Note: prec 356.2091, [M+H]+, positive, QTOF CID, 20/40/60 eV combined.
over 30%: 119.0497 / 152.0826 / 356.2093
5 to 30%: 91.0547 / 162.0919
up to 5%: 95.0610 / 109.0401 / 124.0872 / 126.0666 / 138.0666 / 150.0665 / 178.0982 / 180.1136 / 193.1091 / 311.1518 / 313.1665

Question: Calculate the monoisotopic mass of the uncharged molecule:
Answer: 355.2008
Question: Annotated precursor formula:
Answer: C19H26N5O2+
Question: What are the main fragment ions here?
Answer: 311.1518 C17H19N4O2+; 162.0919 C10H12NO+; 152.0826 C7H10N3O+; 119.0497 C8H7O+; 91.0547 C7H7+
Question: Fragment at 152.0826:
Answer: C7H10N3O+
Question: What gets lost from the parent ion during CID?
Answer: C2H7N (dimethylamine or ethylamine) to 311.1518
Question: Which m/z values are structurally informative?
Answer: 91.0547 = benzyl/tropylium
Question: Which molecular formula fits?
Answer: C19H25N5O2
Question: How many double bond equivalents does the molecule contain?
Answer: 10
Question: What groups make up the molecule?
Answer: amide, methoxy, tertiary amine, aniline nitrogen, benzene ring, piperazine, pyrimidine
Question: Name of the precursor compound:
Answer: 3-{[4-(4-methoxypyrimidin-2-yl)piperazin-1-yl]methyl}-N,N-dimethylbenzamide
Question: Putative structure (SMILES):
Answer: O=C(c1cccc(CN2CCN(c3nccc(OC)n3)CC2)c1)N(C)C
